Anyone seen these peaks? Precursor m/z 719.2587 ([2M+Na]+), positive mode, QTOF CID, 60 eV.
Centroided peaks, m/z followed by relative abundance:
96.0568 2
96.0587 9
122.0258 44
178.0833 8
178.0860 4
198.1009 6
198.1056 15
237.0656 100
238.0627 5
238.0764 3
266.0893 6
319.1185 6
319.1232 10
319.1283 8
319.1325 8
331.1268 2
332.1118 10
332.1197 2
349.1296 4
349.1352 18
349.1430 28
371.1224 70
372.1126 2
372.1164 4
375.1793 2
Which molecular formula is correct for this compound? C18H16N6O2. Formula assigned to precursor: C36H32N12NaO4+. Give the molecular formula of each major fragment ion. 237.0656 C14H9N2O2+. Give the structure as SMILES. Cn1cnnc1CNC(=O)c1cc(-c2ccco2)nn1-c1ccccc1.
